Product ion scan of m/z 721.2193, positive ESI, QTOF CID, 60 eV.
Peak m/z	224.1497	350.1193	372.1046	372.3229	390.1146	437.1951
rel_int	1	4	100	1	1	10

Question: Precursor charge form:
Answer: [2M+Na]+
Question: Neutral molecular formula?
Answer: C18H20FNO3S
